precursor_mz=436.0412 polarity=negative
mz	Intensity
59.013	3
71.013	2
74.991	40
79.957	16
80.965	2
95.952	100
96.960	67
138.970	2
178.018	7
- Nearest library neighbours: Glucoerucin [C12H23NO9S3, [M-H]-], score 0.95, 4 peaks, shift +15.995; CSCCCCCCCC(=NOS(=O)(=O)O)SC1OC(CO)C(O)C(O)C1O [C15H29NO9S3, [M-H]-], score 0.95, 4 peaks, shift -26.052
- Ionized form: [M-H]-
- Proposed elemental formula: C12H23NO10S3
- Annotate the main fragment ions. 178.018 C5H8NO4S-; 96.960 HO4S-; 95.952 O4S-; 79.957 O3S-; 74.991 C2H3OS-; 59.013 C2H3O2-
- Class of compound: Carbohydrates and carbohydrate conjugates
- NP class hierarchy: Amino acids and Peptides / Amino acid glycosides / Glucosinolates
- Write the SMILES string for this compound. S(=O)(=O)(O)ON=C(CCCC[S+](C)[O-])SC1OC(CO)C(O)C(O)C1O
- What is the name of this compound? Glucoraphanin
- The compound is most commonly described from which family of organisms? Brassicaceae
- Instrument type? Orbitrap ID-X
- Which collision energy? 60% (normalized)
